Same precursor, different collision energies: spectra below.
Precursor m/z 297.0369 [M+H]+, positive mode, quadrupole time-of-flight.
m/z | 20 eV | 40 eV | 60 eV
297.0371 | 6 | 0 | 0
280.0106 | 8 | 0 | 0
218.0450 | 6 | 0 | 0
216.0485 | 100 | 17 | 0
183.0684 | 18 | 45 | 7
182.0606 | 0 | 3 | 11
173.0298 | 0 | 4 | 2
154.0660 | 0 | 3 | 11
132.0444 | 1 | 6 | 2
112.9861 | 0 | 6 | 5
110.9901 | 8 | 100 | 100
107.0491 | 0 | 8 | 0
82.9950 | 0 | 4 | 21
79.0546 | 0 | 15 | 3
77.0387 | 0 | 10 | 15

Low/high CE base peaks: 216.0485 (C12H10NOS+) / 110.9901 (C5H3OS+).
Formula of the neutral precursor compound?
C12H12N2O3S2
Top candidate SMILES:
Cc1ccc(NC(=O)c2ccsc2)cc1S(N)(=O)=O
